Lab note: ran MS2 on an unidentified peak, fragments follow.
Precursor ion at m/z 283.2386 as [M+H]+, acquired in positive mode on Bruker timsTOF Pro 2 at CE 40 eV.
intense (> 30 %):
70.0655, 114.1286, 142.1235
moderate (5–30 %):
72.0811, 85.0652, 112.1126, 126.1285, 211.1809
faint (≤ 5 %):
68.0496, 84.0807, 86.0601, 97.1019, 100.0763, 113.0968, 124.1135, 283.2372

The [M+H]+ assignment implies a neutral mass of 283.2386 - 1.0073 = 282.2313 Da.
Candidate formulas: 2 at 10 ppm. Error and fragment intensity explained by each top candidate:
C16H30N2O2 +2.1 ppm, 100%
C9H27FN8O +7.6 ppm, 29%
Since C16H30N2O2 explains more fragment intensity than any rival, it was chosen (+2.1 ppm, RDBE 3).
Formulas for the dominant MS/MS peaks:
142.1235 C8H16NO+, loss of C8H15NO
114.1286 C7H16N+, loss of C9H15NO2
112.1126 C7H14N+, loss of C9H17NO2
72.0811 C4H10N+, loss of C12H21NO2
70.0655 C4H8N+, loss of C12H23NO2
Substructure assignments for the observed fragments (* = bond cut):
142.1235 *CN1CC(C)OCC1(C)C
114.1286 *N1CC(C)CC(C)C1
112.1126 *N1CC(C)CC(C)C1
Result: 1-(3,5-dimethylpiperidin-1-yl)-2-(2,5,5-trimethylmorpholin-4-yl)ethan-1-one | C16H30N2O2 | CC1CC(C)CN(C(=O)CN2CC(C)OCC2(C)C)C1
Be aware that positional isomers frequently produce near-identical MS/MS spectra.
